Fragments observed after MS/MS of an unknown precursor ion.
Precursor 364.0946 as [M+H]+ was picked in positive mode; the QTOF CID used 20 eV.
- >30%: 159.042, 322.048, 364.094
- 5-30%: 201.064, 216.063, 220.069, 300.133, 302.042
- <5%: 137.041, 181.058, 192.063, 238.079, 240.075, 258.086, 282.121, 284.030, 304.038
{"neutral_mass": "363.0864", "precursor_ion": "C14H17F3N3O3S+", "fragments": "322.048 C11H11F3N3O3S+, 304.038 C11H9F3N3O2S+, 302.042 C11H10F2N3O3S+, 159.042 C8H6F3+", "neutral_losses": "C3H6 (propene) to 322.048", "formula": "C14H16F3N3O3S", "rdbe": "7", "groups": "alcohol; benzene ring; trifluoromethyl", "smiles": "CCCn1c(CO)nnc1S(=O)(=O)Cc1ccccc1C(F)(F)F"}
